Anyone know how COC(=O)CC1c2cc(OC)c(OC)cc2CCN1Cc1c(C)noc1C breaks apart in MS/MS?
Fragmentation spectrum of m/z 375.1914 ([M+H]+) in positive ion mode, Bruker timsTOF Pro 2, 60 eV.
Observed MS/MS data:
[
68.050   100 "C4H6N+"
192.102   53 "C11H14NO2+"
110.061   31 "C6H8NO+"
177.079   21 "C10H11NO2+"
176.071   20 "C10H10NO2+"
190.088   14 "C11H12NO2+"
148.077   14 "C9H10NO+"
175.066   12
146.061   11 "C9H8NO+"
189.089   8
174.056   7 "C10H8NO2+"
174.068   7 "C11H10O2+"
131.073   7 "C9H9N+"
232.098   6 "C13H14NO3+"
150.068   6 "C9H10O2+"
]
